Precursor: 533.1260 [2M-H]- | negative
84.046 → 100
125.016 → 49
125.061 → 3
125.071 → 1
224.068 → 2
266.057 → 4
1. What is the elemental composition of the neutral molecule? C13H14ClNO3
2. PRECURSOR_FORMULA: C26H27Cl2N2O6-
3. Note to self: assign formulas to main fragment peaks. 266.057 C13H13ClNO3-; 125.016 C7H6Cl-; 84.046 C4H6NO-
4. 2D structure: O=C(O)C1(C(=O)NCCc2ccccc2Cl)CC1
5. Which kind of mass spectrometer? Bruker timsTOF Pro 2
6. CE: 60 eV
7. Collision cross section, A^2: 222.5
